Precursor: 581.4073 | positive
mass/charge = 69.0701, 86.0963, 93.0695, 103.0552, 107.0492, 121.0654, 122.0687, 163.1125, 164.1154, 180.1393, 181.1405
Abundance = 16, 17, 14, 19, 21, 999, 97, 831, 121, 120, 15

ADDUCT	[2M+H]+
NEUTRAL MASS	290.1994
FORMULA	C17H26N2O2
FRAGMENTS	180.1393 C11H18NO+; 163.1125 C11H15O+; 121.0654 C8H9O+
SMILES	CCCOc1cccc(CCNC(=O)NC2CC(C)C2)c1
INSTRUMENT	Bruker timsTOF Pro 2
COLLISION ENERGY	60 eV
CCS	253.3
